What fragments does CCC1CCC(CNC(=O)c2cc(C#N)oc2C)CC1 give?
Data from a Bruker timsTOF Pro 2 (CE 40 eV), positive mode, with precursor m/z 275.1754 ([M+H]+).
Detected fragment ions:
Dominant (30-100%): [134.024 [C7H4NO2+]]
Intermediate (5-30%): [69.070 [C5H9+]	83.086 [C6H11+]	108.045 [C6H6NO+]	151.051 [C7H7N2O2+]]
